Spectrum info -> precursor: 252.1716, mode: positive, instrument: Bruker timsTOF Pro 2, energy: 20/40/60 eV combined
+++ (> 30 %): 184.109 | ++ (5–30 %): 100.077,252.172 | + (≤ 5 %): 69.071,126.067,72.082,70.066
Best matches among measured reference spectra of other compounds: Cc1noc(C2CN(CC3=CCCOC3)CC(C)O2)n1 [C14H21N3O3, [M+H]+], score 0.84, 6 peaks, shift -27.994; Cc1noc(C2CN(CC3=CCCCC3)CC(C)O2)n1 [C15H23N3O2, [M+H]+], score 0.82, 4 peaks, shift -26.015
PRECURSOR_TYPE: [M+H]+
Molecular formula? C13H21N3O2
Major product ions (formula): 184.109 C8H14N3O2+, 100.077 C5H10NO+, 69.071 C5H9+
NEUTRAL_LOSSES: C5H8 (isoprene (C5H8)) to 184.109
Sum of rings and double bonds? 5
Compound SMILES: CC(C)=CCN1CC(C)OC(c2nc(C)no2)C1
